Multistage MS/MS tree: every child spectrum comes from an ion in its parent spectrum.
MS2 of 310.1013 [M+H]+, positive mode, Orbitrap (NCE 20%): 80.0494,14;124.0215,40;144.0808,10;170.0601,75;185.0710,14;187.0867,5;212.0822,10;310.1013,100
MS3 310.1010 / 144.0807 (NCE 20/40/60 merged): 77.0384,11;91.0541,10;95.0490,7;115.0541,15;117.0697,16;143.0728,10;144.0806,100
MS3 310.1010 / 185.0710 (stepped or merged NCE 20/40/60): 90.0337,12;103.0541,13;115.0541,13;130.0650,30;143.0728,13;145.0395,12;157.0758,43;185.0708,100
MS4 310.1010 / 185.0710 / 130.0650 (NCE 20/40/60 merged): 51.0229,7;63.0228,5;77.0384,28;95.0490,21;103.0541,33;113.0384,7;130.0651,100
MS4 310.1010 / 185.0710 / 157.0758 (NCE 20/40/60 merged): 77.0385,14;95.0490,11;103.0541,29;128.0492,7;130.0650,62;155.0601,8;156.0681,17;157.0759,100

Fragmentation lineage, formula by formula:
C17H16N3OS+, minus C7H6N2OS gives C10H10N+
C17H16N3OS+, minus C6H7NS gives C11H9N2O+, minus C2HNO gives C9H8N+
C17H16N3OS+, minus C6H7NS gives C11H9N2O+, minus CO gives C10H9N2+
{"formula": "C17H15N3OS", "smiles": "Cc1ccsc1C=NNC(=O)c1ccc(-n2cccc2)cc1"}
